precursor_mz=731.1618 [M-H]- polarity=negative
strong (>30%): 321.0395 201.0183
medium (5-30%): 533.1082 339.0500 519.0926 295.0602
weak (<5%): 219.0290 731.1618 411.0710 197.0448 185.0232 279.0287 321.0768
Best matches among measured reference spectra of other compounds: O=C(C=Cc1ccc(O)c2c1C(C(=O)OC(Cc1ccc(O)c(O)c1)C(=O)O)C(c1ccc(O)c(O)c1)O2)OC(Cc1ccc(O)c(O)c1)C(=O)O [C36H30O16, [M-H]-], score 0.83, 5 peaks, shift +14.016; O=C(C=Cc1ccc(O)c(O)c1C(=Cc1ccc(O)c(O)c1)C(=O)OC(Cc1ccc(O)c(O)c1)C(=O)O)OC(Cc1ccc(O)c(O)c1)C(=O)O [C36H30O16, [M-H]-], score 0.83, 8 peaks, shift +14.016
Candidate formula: C37H32O16
What's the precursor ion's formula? C37H31O16-
For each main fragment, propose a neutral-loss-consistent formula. 533.1082 C28H21O11-, 321.0395 C18H9O6-, 201.0183 C11H5O4-
Compound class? Phenylpropanoids and polyketides / 2-arylbenzofuran flavonoids
Annotation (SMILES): COC(=O)C(Cc1ccc(O)c(O)c1)OC(=O)C=Cc1ccc(O)c2c1C(C(=O)OC(Cc1ccc(O)c(O)c1)C(=O)O)C(c1ccc(O)c(O)c1)O2
Which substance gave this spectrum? 9'-Methyl lithospermate B
MS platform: Orbitrap ID-X
Energy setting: NCE 20%
